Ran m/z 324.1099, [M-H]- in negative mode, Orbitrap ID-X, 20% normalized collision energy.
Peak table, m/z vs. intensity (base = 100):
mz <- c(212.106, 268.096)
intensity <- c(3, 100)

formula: C16H15N5O3
smiles: CC1n2c(=O)c(C(=O)c3nn[nH]n3)c(O)c3cccc(c32)C1(C)C
